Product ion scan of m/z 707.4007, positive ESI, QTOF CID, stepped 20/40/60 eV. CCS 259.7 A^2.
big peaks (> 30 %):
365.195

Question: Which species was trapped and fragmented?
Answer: [2M+Na]+
Question: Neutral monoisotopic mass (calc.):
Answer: 342.2056
Question: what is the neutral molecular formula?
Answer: C19H26N4O2
Question: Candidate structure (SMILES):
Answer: n1ccccc1-c1noc(CCC(=O)N2CCCC(CC(C)C)C2)n1
